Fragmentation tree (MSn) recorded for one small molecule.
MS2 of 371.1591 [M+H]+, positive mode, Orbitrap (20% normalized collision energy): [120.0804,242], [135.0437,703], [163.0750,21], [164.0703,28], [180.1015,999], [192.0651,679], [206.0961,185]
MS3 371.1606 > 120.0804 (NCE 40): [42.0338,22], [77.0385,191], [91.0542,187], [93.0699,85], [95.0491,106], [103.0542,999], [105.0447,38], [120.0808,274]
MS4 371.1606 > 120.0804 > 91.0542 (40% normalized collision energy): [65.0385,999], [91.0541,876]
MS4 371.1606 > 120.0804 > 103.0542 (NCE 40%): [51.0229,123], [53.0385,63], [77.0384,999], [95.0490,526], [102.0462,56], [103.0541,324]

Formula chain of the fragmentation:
C20H23N2O5+ -(C12H13NO5)-> C8H10N+ -(CH3N)-> C7H7+
C20H23N2O5+ -(C12H13NO5)-> C8H10N+ -(H3N)-> C8H7+
FORMULA: C20H22N2O5
SMILES: O=C(OC)C(Cc1ccccc1)NC(=O)CNC(=O)c1ccc(OC)cc1
